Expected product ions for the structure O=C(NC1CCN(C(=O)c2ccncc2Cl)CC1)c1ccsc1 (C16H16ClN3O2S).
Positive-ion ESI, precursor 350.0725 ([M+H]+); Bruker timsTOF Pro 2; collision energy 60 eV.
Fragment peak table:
169.0174=7
139.9900=10
114.0113=100
113.0044=8
110.9903=53
84.9854=6
82.9963=8
78.0349=8
Collision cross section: 185.8
